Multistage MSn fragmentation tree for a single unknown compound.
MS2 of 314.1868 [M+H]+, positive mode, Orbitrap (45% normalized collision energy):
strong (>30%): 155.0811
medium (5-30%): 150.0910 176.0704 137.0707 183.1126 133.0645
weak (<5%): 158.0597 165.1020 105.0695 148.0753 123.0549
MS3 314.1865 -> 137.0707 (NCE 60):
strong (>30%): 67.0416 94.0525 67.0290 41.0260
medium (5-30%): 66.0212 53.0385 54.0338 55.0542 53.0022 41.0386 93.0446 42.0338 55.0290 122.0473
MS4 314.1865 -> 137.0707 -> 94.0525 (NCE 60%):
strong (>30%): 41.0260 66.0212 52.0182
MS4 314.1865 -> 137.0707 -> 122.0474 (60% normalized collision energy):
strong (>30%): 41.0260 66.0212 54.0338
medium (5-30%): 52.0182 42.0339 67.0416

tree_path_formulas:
C18H24N3O2+ -(C11H15NO)-> C7H9N2O+ -(C2H3O)-> C5H6N2+
C18H24N3O2+ -(C11H15NO)-> C7H9N2O+ -(CH3)-> C6H6N2O+
Which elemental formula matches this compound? C18H23N3O2
Compound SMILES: CCn1nc(C(C)C)cc1C(=O)N1CCc2ccc(O)cc2C1
